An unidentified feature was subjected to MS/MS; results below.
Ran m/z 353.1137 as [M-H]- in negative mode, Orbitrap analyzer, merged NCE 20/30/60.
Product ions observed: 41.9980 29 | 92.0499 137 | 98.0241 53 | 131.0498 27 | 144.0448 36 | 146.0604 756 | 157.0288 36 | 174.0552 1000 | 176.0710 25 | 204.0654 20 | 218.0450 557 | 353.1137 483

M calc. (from [M-H]-): 353.1137 + 1.0073 = 354.1210 Da
Of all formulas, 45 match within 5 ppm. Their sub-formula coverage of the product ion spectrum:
C14H19ClN6O3 +0.7 ppm, 100%
C13H19N6O4P +1.2 ppm, 100%
C19H18N2O5 -1.7 ppm, 100%
Rather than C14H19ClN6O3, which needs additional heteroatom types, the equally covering C19H18N2O5 is selected (-1.7 ppm, RDBE 12).
Product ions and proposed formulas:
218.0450 C11H8NO4-, loss of C8H9NO
174.0552 C10H8NO2-, loss of C9H9NO3
146.0604 C9H8NO-, loss of C10H9NO4
98.0241 C4H4NO2-, loss of C15H13NO3
92.0499 C6H6N-, loss of C13H11NO5
Formula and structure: C19H18N2O5; COc1cccc(N2CC(C(=O)Nc3cccc(C(=O)O)c3)CC2=O)c1
